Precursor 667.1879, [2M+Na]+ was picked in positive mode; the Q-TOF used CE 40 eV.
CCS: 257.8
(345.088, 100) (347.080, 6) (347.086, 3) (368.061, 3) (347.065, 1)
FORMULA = C15H18N2O4S
RDBE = 8
